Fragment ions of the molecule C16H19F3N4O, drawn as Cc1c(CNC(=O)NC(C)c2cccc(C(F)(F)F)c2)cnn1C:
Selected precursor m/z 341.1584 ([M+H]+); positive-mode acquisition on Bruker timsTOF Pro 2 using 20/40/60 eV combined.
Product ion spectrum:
97.077; 31 = C5H9N2+
109.077; 100
133.046; 2
152.083; 19 = C7H10N3O+
321.153; 7 = C16H19F2N4O+
341.159; 63 = C16H20F3N4O+
